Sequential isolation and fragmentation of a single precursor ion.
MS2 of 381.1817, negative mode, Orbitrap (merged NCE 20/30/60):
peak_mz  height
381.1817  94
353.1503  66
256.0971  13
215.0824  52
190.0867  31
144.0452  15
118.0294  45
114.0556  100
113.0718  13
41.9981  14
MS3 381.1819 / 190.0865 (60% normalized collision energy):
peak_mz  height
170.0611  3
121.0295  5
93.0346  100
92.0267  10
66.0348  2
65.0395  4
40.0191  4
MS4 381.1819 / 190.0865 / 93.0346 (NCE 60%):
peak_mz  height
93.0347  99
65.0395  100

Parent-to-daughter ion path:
C22H25N2O4-, minus C11H13NO2 gives C11H12NO2-, minus C5H7NO gives C6H5O-
- Adduct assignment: [M-H]-
- Proposed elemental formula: C22H26N2O4
- Structure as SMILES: CCOc1ccccc1C(=O)N1CCCC1C(=O)NCCc1ccc(O)cc1
